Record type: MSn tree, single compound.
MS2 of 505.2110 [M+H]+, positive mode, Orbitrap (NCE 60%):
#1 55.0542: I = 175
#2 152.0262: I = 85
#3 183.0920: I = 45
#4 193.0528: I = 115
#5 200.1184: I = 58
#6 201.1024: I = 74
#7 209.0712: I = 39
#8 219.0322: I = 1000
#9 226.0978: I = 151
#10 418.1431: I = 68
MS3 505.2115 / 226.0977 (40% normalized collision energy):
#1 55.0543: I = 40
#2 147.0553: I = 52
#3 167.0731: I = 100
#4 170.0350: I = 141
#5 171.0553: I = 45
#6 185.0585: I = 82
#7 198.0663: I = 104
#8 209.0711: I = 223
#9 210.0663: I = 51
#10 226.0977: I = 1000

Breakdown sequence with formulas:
C27H30ClN6O2+, minus C14H18ClN3O gives C13H12N3O+
Proposed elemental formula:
C27H29ClN6O2
Likely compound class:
Benzenoids > Benzene and substituted derivatives > Anilides
Output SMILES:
Cc1c(C(=O)Nc2ccc(N3CCC(N4CCOCC4)CC3)c(C#N)c2)cnn1-c1ccc(Cl)cc1
